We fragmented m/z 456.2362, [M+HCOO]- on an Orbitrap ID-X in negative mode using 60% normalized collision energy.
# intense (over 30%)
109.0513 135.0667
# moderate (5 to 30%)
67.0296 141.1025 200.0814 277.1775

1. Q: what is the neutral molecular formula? C21H29N7O2
2. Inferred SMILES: CC(C)NC(=O)CN1CCN(c2ncc(C(=O)NCc3ccccc3)c(N)n2)CC1
3. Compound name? 4-AMINO-N-BENZYL-2-(4-{[(PROPAN-2-YL)CARBAMOYL]METHYL}PIPERAZIN-1-YL)PYRIMIDINE-5-CARBOXAMIDE
